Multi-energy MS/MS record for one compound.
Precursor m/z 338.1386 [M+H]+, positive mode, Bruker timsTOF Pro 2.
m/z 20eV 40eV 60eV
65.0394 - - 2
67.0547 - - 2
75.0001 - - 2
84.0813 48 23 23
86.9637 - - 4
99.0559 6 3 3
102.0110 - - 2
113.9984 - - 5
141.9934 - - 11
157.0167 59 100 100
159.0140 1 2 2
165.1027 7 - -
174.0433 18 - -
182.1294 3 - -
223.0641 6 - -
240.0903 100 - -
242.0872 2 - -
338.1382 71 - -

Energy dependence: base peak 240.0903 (C11H15ClN3O+) at low CE -> 157.0167 (C6H6ClN2O+) at high CE.
Note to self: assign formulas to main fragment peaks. 240.0903 C11H15ClN3O+; 174.0433 C6H9ClN3O+; 157.0167 C6H6ClN2O+; 84.0813 C5H10N+
Which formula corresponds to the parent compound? C15H20ClN5O2
Structure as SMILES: CCc1n[nH]c(C(=O)NC2CCCC2Oc2cnn(C)c2)c1Cl
